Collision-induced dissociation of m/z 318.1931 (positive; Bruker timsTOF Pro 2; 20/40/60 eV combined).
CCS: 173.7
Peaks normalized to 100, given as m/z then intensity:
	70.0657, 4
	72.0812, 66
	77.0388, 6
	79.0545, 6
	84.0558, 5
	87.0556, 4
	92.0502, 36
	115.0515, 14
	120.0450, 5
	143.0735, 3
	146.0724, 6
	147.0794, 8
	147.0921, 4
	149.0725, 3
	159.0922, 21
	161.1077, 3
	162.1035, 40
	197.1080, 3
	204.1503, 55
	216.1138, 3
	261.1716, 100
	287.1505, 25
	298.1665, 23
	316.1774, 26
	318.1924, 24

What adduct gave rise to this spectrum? [M+H]+
Formula: C16H23N5O2
Any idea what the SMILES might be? CNC(=O)NCC(=O)Nc1ccc2ccn(CCN(C)C)c2c1
